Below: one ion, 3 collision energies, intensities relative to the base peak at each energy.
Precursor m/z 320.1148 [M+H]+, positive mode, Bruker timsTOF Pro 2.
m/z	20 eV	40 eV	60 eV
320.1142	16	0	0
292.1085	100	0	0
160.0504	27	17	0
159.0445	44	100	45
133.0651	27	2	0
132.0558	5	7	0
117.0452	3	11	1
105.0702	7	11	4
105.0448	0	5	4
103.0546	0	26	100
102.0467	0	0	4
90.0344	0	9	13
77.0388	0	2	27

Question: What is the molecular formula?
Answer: C17H13N5O2
Question: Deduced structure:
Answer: Cc1cccc2cc(C(=O)Nc3cccc(-c4nnn[nH]4)c3)oc12
Question: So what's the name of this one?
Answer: 7-methyl-N-[3-(1H-1,2,3,4-tetrazol-5-yl)phenyl]-1-benzofuran-2-carboxamide
